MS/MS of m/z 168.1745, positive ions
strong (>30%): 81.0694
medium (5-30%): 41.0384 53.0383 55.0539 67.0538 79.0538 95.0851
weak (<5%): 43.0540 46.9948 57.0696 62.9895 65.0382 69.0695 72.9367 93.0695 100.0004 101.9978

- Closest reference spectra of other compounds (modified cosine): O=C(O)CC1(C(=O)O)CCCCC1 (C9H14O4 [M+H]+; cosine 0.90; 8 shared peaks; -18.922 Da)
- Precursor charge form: [M+H]+
- So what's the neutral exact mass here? 167.1674
- Candidate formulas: C11H21N (-1.1 ppm)
- Empirical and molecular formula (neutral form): C11H21N
- Biosynthetic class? Terpenoids; Monoterpenoids
- Proposed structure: CNC1(C)C2CCC(C2)C1(C)C
- What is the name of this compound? N,2,3,3-tetramethylbicyclo[2.2.1]heptan-2-amine
- What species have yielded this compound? Wettsteinia inversa
- Instrument: Orbitrap ID-X
- Energy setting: NCE 60
